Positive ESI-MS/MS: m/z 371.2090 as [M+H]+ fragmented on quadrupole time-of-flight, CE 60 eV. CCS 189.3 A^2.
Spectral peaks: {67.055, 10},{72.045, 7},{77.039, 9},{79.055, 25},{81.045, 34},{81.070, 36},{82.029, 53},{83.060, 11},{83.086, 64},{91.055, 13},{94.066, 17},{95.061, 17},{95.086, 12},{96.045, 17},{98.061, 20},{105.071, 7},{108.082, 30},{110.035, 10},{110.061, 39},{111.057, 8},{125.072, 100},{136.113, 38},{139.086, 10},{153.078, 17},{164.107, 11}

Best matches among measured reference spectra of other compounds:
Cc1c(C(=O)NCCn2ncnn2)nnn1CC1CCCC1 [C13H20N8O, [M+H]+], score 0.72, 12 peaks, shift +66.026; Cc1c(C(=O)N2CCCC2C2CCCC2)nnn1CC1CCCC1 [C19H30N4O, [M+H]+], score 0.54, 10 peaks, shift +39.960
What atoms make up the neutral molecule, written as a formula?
C20H26N4O3
Which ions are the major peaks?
153.078 C6H9N4O+; 136.113 C9H14N+; 108.082 C7H10N+; 83.086 C6H11+; 82.029 C4H4NO+; 81.070 C6H9+; 81.045 C4H5N2+; 79.055 C6H7+
Anything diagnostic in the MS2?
91.055 = benzyl/tropylium
What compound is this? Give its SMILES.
COc1ccc2c(c1)OCCN(C(=O)c1nnn(CC3CCCC3)c1C)C2
